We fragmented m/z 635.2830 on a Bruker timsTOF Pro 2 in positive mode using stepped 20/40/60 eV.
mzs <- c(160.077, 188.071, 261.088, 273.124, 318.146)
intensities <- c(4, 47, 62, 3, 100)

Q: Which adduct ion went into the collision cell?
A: [2M+H]+
Q: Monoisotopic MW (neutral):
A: 317.1376
Q: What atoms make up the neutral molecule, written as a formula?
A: C16H19N3O4
Q: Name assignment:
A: 4-[4-(cyclopropylcarbamoyl)benzoyl]morpholine-2-carboxamide
Q: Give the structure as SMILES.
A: c1cc(C(=O)NC2CC2)ccc1C(=O)N1CCOC(C(N)=O)C1
